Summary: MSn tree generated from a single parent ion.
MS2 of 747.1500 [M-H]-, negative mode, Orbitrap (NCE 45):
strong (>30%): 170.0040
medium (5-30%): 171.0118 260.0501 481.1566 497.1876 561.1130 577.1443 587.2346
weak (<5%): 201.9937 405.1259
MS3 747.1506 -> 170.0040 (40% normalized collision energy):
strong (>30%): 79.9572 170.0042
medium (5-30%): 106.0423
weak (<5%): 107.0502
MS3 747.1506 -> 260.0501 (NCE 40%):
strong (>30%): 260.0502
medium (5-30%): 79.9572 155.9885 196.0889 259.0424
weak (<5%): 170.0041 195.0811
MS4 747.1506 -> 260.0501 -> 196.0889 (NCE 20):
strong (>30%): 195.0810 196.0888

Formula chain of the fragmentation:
C37H35N2O9S3- -(C30H29N2O6S2)-> C7H6O3S-
{"formula": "C37H36N2O9S3", "class": "Phenylmethylamines", "smiles": "CCN(Cc1cccc(S(=O)(=O)[O-])c1)c1ccc(C(=C2C=CC(=[N+](CC)Cc3cccc(S(=O)(=O)O)c3)C=C2)c2ccccc2S(=O)(=O)O)cc1", "name": "Brillant blue"}
